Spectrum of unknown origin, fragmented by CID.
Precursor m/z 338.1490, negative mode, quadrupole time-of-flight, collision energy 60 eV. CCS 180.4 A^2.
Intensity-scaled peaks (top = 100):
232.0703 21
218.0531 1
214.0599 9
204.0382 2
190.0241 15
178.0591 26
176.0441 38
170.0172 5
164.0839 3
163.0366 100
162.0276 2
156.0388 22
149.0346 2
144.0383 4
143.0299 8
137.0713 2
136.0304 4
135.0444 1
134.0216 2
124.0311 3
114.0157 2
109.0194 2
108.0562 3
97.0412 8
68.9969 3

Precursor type [M-H]-; M(neutral) = 338.1490 + 1.0073 = 339.1563 Da.
Elemental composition C17H20F3N3O (+1.3 ppm, RDBE 8), picked from 45 formulas within 10 ppm.
Main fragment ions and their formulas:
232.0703 C9H9F3N3O-, loss of C8H10
214.0599 C9H7F3N3-, loss of C8H12O
190.0241 C6H3F3N3O-, loss of C11H16
178.0591 C6H7F3N3-, loss of C11H12O
176.0441 C6H5F3N3-, loss of C11H14O
170.0172 C6H2F2N3O-, loss of C11H17F
164.0839 C8H10N3O-, loss of C9H9F3
144.0383 C5H4F2N3-, loss of C12H15FO
136.0304 C6H3FN3-, loss of C11H16F2O
The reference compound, Cc1ccc(CC(C)C(=O)Nc2c(C)c(C(F)(F)F)nn2C)cc1, has the formula C17H20F3N3O.
